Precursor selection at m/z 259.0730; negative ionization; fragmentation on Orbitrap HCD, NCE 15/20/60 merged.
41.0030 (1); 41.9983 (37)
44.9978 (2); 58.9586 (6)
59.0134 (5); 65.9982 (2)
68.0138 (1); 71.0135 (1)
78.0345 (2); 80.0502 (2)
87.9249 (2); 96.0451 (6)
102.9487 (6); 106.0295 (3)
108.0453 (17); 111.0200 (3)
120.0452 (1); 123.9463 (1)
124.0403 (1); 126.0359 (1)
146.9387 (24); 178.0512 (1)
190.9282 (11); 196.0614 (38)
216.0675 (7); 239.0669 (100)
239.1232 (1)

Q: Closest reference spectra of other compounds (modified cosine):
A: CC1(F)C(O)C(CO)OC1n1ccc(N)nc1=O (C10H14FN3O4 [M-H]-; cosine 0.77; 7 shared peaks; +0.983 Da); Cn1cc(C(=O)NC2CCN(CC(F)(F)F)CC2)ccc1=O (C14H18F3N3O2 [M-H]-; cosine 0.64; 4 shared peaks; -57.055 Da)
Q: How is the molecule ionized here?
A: [M-H]-
Q: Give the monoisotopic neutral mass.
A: 260.0808
Q: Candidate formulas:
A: C6H18ClN4O3P (-0.9 ppm), C13H12N2O4 (+2.2 ppm), C10H13FN2O5 (-2.2 ppm), C9H19F2O2PS (-3.3 ppm), C16H11F3 (-3.9 ppm); 14 CHNOPSFCl formulas within 5 ppm
Q: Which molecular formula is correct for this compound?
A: C10H13FN2O5
Q: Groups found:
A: alcohol; pyrimidine
Q: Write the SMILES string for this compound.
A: CC1(F)C(O)C(CO)OC1n1ccc(=O)[nH]c1=O
